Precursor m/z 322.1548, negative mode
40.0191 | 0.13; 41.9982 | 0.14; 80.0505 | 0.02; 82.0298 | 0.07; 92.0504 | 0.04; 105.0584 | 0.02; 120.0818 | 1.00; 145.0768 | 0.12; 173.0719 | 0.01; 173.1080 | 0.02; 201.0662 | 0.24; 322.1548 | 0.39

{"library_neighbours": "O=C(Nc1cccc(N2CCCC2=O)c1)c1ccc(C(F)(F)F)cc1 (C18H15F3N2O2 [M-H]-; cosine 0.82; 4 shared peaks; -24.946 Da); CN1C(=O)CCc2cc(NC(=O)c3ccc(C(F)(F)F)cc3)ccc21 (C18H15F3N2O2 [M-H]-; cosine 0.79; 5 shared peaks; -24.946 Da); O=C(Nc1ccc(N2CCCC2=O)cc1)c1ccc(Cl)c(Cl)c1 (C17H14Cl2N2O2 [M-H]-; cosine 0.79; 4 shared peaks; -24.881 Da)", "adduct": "[M-H]-", "formula": "C19H21N3O2", "diagnostic_ions": "41.9982 = cyanate", "rdbe": "11", "smiles": "Cc1cc(C)cc(NC(=O)NC2CCN(c3ccccc3)C2=O)c1", "name": "1-(3,5-DIMETHYLPHENYL)-3-(2-OXO-1-PHENYLPYRROLIDIN-3-YL)UREA", "instrument": "Orbitrap ID-X, MSn scans merged into one pseudo-MS2", "collision_energy": "NCE 20/30/40/60 merged"}
